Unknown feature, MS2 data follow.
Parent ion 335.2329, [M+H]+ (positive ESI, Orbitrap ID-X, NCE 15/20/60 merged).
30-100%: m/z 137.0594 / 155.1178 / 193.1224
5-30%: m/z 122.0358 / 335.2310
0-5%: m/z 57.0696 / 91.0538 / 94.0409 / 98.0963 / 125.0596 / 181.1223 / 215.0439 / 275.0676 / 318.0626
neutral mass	334.2256
precursor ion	C19H31N2O3+
formula	C19H30N2O3
smiles	C(C)CCOc1ccc(CNC(=O)NC2CCCCC2)cc1OC
